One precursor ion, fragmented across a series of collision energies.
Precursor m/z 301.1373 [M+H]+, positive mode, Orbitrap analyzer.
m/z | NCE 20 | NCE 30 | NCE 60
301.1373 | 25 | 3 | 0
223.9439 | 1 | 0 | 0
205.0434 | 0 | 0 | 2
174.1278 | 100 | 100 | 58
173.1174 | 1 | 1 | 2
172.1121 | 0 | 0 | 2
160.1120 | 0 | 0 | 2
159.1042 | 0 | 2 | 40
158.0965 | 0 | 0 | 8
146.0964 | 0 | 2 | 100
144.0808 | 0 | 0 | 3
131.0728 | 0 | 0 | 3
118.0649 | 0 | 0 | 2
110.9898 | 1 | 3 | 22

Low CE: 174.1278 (C12H16N+) most intense. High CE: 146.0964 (C10H12N+) most intense.
{"formula": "C17H20N2OS", "smiles": "CN1CCCc2cc(CCNC(=O)c3cccs3)ccc21"}
